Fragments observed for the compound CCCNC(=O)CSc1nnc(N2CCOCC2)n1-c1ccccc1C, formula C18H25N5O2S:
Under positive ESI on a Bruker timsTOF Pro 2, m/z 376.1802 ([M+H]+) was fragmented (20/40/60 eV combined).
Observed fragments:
strong (>30%): 114.056 168.078 317.108 [C15H17N4O2S+] 376.181 [C18H26N5O2S+]
medium (5-30%): 203.119 214.111 [C8H16N5S+] 219.072 [C10H11N4S+] 275.097 [C13H15N4OS+]
weak (<5%): 70.029 [C3H4NO+] 86.060 [C4H8NO+] 112.076 131.073 159.091 245.141 [C13H17N4O+] 276.104
